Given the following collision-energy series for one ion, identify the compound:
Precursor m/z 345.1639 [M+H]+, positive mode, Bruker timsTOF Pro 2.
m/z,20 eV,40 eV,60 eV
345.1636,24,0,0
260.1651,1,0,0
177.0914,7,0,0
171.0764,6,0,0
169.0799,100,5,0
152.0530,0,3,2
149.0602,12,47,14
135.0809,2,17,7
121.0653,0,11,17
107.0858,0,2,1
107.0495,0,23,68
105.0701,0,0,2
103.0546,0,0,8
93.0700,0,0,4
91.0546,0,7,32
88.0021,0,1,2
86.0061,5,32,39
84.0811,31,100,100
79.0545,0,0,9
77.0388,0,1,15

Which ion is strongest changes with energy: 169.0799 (C8H13N2S+) at the low end, 84.0811 (C5H10N+) at the high end.
Q: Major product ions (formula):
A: 169.0799 C8H13N2S+; 149.0602 C9H9O2+; 135.0809 C9H11O+; 121.0653 C8H9O+; 107.0495 C7H7O+; 91.0546 C7H7+; 86.0061 C3H4NS+; 84.0811 C5H10N+
Q: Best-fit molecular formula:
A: C19H24N2O2S
Q: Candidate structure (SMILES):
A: CCOc1ccccc1CCC(=O)N1CCCCC1c1nccs1
